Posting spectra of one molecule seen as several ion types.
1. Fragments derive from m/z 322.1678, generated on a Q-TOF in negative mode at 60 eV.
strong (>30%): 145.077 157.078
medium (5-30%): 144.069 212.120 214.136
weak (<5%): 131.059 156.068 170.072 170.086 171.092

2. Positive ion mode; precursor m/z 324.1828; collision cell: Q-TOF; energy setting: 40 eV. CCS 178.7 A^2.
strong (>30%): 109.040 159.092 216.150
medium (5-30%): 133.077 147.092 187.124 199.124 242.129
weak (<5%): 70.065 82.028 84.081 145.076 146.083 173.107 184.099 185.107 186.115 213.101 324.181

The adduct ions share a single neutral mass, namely 323.1751 from 322.1678 as [M-H]-; 323.1755 from 324.1828 as [M+H]+.
{"formula": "C18H21N5O", "fragments": "from the [M-H]- precursor, 214.136 C13H16N3-; 212.120 C13H14N3-; 157.078 C10H9N2-; 145.077 C9H9N2-; 144.069 C9H8N2-", "smiles": "Cc1ccc2[nH]c(C3CCCN(C(=O)c4cn[nH]c4C)C3)nc2c1"}
